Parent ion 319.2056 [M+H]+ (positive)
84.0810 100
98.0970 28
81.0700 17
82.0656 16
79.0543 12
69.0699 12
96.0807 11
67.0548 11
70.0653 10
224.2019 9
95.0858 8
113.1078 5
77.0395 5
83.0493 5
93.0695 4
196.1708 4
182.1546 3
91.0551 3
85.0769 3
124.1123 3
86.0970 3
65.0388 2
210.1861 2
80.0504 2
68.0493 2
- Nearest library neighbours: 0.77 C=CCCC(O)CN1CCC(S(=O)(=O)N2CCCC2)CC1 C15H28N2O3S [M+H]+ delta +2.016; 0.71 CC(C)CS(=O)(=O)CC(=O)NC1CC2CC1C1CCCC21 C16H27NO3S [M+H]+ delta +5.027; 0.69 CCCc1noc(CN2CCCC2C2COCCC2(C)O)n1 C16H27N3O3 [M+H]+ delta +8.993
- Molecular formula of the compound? C15H30N2O3S
- Annotated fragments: 98.0970 C6H12N+, 84.0810 C5H10N+, 81.0700 C6H9+
- Structurally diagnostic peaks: 84.0810 = tetrahydropyridinium (piperidine type)
- 2D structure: CS(=O)(=O)NC1CCCN(CCCCC2CCOCC2)C1
- Which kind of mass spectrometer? Bruker timsTOF Pro 2
- Which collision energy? 60 eV
- CCS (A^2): 176.4
